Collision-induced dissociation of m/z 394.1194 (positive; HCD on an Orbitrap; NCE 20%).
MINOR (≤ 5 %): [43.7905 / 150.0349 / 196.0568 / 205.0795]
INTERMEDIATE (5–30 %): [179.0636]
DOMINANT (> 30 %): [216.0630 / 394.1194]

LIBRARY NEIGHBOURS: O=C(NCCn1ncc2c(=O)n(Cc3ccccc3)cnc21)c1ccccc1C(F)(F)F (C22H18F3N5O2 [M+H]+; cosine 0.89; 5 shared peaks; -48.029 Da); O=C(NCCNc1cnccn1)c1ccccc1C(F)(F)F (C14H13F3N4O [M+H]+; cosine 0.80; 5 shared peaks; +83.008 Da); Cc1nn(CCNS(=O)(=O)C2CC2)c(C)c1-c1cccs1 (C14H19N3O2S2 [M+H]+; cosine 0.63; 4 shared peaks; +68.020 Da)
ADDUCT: [M+H]+
NEUTRAL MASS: 393.1123
CANDIDATE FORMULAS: C19H18F3N3OS (-0.4 ppm), C11H23NO14 (+0.7 ppm), C21H16FN3O4 (-0.9 ppm), C16H25ClNO6P (+3.4 ppm), C13H23N5O5S2 (-4.9 ppm); 76 CHNOPSFCl formulas within 5 ppm
FORMULA: C19H18F3N3OS
SMILES: Cc1nn(CCNC(=O)c2ccccc2C(F)(F)F)c(C)c1-c1cccs1
